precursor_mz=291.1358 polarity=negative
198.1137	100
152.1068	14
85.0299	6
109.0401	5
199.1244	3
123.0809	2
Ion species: [M-H]-. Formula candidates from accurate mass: C16H16N6 (-1.9 ppm), C15H20N2O4 (+2.6 ppm), C13H25FN2S2 (-4.3 ppm), C10H18F2N6O2 (-9.8 ppm); 24 CHNOPSFCl formulas within 10 ppm. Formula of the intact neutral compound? C15H20N2O4. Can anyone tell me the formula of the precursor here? C15H19N2O4-. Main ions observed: 198.1137 C10H16NO3-; 152.1068 C9H14NO-; 109.0401 C5H5N2O-; 85.0299 C4H5O2-. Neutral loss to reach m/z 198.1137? C5H3NO. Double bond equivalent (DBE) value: 7. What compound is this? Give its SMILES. O=C(O)C1CCC(C2CCN(C(=O)c3ccc[nH]3)CC2)O1. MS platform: Bruker timsTOF Pro 2. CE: 60 eV. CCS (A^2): 166.3.
